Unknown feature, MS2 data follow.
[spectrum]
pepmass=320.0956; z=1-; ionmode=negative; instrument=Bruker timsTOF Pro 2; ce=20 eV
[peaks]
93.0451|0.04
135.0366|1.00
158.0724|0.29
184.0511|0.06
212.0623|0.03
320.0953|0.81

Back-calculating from [M-H]-, 320.0956 + 1.0073 yields a neutral mass of 321.1029 Da.
Candidates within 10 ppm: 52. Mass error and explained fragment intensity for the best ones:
C9H14ClF2N9 0.0 ppm, 100%
C17H12FN5O +0.9 ppm, 100%
C14H13F2N5O2 -2.7 ppm, 100%
Fragment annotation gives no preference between C17H12FN5O and C9H14ClF2N9; C17H12FN5O is the formula (+0.9 ppm, RDBE 14).
Main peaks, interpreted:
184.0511 C10H6N3O-, loss of C7H5FN2
158.0724 C9H8N3-, loss of C8H3FN2O
135.0366 C7H4FN2-, loss of C10H7N3O
93.0451 C5H5N2-, loss of C12H6FN3O
Cleaved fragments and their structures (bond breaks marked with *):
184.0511 *C(=O)c1cnn(-c2ccccn2)c1C
158.0724 *c1cnn(-c2ccccn2)c1C
135.0366 *Nc1ccc(F)c(C#N)c1
Note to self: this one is Cc1c(C(=O)Nc2ccc(F)c(C#N)c2)cnn1-c1ccccn1, C17H12FN5O.
